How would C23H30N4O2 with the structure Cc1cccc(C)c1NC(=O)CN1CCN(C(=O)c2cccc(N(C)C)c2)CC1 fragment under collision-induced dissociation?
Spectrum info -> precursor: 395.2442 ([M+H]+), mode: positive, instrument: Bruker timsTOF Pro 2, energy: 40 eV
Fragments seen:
79.054 21
99.092 72
105.058 23
120.081 623
148.076 999
246.160 32
Collision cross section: 208.8
